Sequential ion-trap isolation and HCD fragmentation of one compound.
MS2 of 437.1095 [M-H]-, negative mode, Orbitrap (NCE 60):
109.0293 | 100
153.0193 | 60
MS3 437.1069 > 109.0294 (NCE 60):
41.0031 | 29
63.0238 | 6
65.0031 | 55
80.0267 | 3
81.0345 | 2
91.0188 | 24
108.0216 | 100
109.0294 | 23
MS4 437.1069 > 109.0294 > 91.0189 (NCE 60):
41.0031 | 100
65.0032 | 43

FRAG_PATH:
C20H21O11- -(C14H16O9)-> C6H5O2- -(H2O)-> C6H3O-
FORMULA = C20H22O11
SMILES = O=C(OCc1ccc(OC2OC(CO)C(O)C(O)C2O)c(O)c1)c1ccc(O)c(O)c1
NAME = Oreganol
